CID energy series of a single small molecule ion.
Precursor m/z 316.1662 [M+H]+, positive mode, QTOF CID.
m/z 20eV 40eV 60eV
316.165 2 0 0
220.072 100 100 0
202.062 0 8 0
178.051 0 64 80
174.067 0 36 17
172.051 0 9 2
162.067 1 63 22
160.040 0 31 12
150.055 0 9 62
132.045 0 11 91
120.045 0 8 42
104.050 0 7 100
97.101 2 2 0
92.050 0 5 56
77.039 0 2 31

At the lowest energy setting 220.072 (C10H10N3O3+) is the base peak; at the highest, 104.050 (C7H6N+) is.
What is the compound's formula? C17H21N3O3
Suggested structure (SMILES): c1nnc(-c2cccc(NC(=O)COC3CCCC(C)C3)c2)o1
Proper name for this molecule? 2-[(3-methylcyclohexyl)oxy]-N-[3-(1,3,4-oxadiazol-2-yl)phenyl]acetamide
